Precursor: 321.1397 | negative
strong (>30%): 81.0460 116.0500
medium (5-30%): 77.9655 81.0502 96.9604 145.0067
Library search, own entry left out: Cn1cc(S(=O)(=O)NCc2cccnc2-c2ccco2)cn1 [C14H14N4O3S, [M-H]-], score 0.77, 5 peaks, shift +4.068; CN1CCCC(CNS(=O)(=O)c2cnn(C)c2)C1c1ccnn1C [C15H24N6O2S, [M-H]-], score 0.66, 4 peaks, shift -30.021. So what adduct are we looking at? [M-H]-. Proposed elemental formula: C15H22N4O2S. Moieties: aniline nitrogen; sulfonamide; benzene ring; pyrazole. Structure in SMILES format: CCN(CCNS(=O)(=O)c1cnn(C)c1)c1ccccc1C. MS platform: Bruker timsTOF Pro 2. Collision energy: 60 eV. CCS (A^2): 180.7.
